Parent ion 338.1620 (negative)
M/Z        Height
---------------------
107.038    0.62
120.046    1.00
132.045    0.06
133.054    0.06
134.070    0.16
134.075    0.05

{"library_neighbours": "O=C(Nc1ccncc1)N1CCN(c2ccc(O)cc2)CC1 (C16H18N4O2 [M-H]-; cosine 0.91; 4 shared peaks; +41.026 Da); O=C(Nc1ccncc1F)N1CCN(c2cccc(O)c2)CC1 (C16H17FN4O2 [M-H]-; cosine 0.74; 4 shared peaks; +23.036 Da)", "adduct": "[M-H]-", "candidate_formulas": "C14H26FNO7 (-0.2 ppm), C18H29NOS2 (+0.6 ppm), C18H21N5O2 (-0.7 ppm), C9H23FN9O2P (-1.1 ppm), C10H22FN7O5 (+7.8 ppm); 30 CHNOPSFCl formulas within 10 ppm", "formula": "C18H21N5O2", "precursor_ion": "C18H20N5O2-", "fragments": "132.045 C8H6NO-; 120.046 C7H6NO-; 107.038 C4H3N4-", "groups": "phenol; aniline nitrogen; urea; benzene ring; piperazine; pyrimidine", "smiles": "C1(c2ncc(NC(=O)N3CCN(c4ccc(O)cc4)CC3)cn2)CC1", "name": "N-(2-cyclopropylpyrimidin-5-yl)-4-(4-hydroxyphenyl)piperazine-1-carboxamide", "instrument": "Bruker timsTOF Pro 2", "collision_energy": "60 eV", "ccs": "203.8"}
